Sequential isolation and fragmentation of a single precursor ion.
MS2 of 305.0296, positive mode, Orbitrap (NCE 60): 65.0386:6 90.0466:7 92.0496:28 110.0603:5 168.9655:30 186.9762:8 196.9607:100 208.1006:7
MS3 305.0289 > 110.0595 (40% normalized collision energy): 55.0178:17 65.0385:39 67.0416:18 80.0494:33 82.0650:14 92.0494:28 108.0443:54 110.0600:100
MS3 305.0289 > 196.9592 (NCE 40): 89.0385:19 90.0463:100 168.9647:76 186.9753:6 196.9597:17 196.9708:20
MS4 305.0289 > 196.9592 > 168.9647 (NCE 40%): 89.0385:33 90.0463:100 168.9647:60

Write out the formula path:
C14H14BrN2O+ -(C6H8N2)-> C8H6BrO+ -(CO)-> C7H6Br+
Adduct: [M+H]+
Formula: C14H13BrN2O
Smiles: Cc1ccc(C(=O)NCc2cccnc2)cc1Br
